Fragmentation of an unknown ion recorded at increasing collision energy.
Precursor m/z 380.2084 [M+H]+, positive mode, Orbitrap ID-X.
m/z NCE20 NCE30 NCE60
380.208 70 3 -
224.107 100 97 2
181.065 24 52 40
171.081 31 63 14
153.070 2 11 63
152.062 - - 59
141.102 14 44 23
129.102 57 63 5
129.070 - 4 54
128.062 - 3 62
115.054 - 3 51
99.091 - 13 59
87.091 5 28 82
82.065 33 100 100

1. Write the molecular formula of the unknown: C21H25N5O2
2. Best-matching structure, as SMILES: CC(=O)N1CCN(Cc2cn(CCOc3cccc4ccccc34)nn2)CC1
